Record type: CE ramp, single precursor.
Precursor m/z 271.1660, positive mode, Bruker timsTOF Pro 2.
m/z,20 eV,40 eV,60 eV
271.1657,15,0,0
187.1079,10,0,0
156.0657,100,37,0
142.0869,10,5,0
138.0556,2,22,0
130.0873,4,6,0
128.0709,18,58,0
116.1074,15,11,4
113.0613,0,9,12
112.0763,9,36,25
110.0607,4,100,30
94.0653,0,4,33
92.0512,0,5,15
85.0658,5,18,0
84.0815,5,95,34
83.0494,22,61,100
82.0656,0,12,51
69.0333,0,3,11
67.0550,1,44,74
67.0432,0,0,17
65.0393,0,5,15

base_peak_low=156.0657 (C7H10NO3+); base_peak_high=83.0494 (C5H7O+)
{"adduct": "[M+H]+", "formula": "C13H22N2O4", "smiles": "C1CN(C(=O)N(C)C2CCOCC2)CCC1C(=O)O"}
